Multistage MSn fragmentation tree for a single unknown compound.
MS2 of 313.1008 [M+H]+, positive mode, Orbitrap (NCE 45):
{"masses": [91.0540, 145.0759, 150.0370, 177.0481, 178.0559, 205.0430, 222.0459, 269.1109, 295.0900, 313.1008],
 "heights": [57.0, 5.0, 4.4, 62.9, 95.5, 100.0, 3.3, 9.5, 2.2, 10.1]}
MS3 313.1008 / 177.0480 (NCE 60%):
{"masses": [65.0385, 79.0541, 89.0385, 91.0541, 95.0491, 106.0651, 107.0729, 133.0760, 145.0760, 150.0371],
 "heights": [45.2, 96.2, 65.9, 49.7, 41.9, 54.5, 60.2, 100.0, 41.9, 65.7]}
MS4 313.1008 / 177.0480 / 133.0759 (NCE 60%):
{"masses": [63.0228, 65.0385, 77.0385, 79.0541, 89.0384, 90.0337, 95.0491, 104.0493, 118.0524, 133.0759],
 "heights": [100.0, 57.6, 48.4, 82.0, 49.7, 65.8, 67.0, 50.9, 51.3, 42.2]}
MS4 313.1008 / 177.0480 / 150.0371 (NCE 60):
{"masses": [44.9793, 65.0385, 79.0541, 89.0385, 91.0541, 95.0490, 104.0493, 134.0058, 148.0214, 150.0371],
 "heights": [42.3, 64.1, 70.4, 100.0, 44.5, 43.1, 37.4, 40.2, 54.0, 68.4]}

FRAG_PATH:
C17H17N2O2S+, minus C8H8O2 gives C9H9N2S+, minus CS gives C8H9N2+
C17H17N2O2S+, minus C8H8O2 gives C9H9N2S+, minus CHN gives C8H8NS+
Formula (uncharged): C17H16N2O2S
Write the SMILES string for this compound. Cc1cc(C)c2c(N)c(C(=O)OCc3ccccc3)sc2n1
